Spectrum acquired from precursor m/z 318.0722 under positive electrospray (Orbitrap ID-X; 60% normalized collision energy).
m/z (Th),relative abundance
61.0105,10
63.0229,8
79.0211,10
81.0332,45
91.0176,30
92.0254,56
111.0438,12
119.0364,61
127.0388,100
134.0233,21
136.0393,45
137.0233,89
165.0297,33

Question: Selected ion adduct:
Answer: [M+H]+
Question: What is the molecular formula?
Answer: C14H11N3O6
Question: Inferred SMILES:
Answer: O=C(NN=Cc1ccc(O)c([N+](=O)[O-])c1)c1cc(O)cc(O)c1
Question: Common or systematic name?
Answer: Neuraminidase-IN-1
